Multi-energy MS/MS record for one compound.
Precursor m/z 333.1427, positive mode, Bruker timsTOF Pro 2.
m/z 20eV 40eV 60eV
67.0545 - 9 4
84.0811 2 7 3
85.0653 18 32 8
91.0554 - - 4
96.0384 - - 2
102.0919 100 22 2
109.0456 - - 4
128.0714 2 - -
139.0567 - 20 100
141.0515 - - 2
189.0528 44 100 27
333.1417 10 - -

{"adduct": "[M+NH4]+", "fragments": "85.0653 C5H9O+", "formula": "C15H16F3NO3", "smiles": "C1OCC2CN(C(=O)COc3cccc(C(F)(F)F)c3)CC12"}
